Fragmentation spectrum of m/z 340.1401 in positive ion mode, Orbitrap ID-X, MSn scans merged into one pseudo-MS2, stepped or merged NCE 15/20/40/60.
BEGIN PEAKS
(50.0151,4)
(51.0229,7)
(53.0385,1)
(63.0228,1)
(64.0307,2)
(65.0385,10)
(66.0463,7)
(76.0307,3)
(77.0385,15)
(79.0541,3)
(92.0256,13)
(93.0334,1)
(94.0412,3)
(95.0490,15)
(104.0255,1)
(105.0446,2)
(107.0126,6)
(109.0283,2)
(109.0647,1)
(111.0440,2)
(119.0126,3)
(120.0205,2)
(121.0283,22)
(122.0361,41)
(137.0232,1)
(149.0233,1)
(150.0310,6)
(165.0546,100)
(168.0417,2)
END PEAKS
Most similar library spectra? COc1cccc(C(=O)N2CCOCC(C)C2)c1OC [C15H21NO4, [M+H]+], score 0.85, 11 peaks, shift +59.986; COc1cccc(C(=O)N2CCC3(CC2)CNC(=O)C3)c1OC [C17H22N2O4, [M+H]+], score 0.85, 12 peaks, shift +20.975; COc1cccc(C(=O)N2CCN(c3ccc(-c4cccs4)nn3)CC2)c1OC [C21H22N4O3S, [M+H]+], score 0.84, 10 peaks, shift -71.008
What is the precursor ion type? [M+H]+
Formulas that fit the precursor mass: C17H17N5O3 (-0.9 ppm), C11H22ClF4N3O2 (-2.5 ppm), C12H17F4N5O2 (+2.9 ppm); 24 CHNOPSFCl formulas within 5 ppm
So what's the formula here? C17H17N5O3
Marker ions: 77.0385 = phenyl
Compound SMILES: COc1cccc(C(=O)Nc2ccc(C)c(-n3cnnn3)c2)c1OC
